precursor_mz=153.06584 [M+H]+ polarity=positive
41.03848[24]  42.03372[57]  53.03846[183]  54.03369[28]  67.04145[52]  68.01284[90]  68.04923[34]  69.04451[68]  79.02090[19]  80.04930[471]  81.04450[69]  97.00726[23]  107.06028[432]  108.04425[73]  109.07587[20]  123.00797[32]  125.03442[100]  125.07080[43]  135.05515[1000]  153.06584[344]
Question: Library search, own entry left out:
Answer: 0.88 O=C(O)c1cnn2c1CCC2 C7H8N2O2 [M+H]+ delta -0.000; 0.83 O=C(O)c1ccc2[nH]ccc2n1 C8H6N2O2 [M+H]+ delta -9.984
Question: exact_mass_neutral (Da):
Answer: 152.0586
Question: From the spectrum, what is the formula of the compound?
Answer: C7H8N2O2
Question: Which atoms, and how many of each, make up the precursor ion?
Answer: C7H9N2O2+
Question: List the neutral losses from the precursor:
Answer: H2O (water) to 135.05515, C2H4 (ethylene) to 125.03442, CH2O2 (formic acid (or H2O + CO)) to 107.06028
Question: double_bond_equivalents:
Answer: 5
Question: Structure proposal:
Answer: O=C(O)c1cn[nH]c1C1CC1
Question: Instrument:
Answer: Orbitrap ID-X, MSn scans merged into one pseudo-MS2
Question: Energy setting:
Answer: NCE 20/30/40/60 merged
